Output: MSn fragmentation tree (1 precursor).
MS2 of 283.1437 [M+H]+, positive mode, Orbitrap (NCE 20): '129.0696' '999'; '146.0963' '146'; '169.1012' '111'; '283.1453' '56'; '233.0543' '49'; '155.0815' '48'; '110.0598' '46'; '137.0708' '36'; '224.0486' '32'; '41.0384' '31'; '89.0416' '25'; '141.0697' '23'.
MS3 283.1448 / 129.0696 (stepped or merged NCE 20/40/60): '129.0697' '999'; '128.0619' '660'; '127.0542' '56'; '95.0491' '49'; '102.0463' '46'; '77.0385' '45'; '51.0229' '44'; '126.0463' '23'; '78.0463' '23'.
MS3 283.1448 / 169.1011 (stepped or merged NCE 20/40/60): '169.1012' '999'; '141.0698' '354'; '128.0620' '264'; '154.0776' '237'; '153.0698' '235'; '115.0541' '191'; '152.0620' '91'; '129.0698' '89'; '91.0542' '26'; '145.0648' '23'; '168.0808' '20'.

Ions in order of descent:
C17H19N2O2+, minus C7H10N2O2 gives C10H9+
Question: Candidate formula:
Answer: C17H18N2O2
Question: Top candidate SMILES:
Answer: O=C(NC1C2Cc3ccccc3C21)C1CC(C2CC2)=NO1
